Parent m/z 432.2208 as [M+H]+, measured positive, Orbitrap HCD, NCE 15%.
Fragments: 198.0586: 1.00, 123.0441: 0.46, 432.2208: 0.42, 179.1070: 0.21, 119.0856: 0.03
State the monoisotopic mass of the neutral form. 431.2130
Formula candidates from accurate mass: C18H39Cl2N3O2S (-1.1 ppm), C24H33NO4S (+1.1 ppm), C19H40Cl2NO3P (+2.9 ppm); 51 CHNOPSFCl formulas within 5 ppm
Molecular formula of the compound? C24H33NO4S
Key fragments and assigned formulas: 198.0586 C9H12NO2S+; 179.1070 C11H15O2+; 123.0441 C7H7O2+
Functional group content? sulfone, phenol, tertiary amine, benzene ring
Structural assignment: CC(C)(C)Oc1cc(CCC(C)(C)N2Cc3ccc(S(C)(=O)=O)cc3C2)ccc1O
